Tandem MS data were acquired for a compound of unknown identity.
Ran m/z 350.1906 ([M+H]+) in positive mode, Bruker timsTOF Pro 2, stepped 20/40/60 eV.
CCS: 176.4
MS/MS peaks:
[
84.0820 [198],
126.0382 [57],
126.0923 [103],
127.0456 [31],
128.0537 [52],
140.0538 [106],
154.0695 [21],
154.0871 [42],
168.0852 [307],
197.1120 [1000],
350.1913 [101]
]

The [M+H]+ assignment implies a neutral mass of 350.1906 - 1.0073 = 349.1833 Da.
Within 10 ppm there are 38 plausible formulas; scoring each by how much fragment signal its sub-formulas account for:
C15H28FN3O3S -0.6 ppm, 100%
C11H27N9S2 +0.7 ppm, 95%
C18H27N3O2S +2.7 ppm, 100%
C15H31N3O2S2 -7.0 ppm, 100%
C11H24FN9OS +7.1 ppm, 100%
NOTE: C18H27N3O2S and C15H31N3O2S2 tie on coverage -> reporting C18H27N3O2S (+2.7 ppm, RDBE 7)
MS2 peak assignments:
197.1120 C10H17N2S+, loss of C8H11NO2
168.0852 C9H14NS+, loss of C9H14N2O2
154.0871 C8H12NO2+, loss of C10H16N2S
140.0538 C7H10NS+, loss of C11H18N2O2
128.0537 C6H10NS+, loss of C12H18N2O2
127.0456 C6H9NS+, loss of C12H19N2O2
126.0923 C7H12NO+, loss of C11H16N2OS
126.0382 C6H8NS+, loss of C12H20N2O2
84.0820 C5H10N+, loss of C13H18N2O2S; tetrahydropyridinium (piperidine type)
Substructures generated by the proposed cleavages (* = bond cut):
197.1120 *N1CCCC(c2nc(C)c(C)s2)C1
154.0871 *C(=O)C1(NC(C)=O)CCCC1
128.0537 *C(*)c1nc(C)c(C)s1
127.0456 *C(*)c1nc(C)c(C)s1
Solution: N-{1-[3-(4,5-dimethyl-1,3-thiazol-2-yl)piperidine-1-carbonyl]cyclopentyl}acetamide (C18H27N3O2S), SMILES CC(=O)NC1(C(=O)N2CCCC(c3nc(C)c(C)s3)C2)CCCC1.
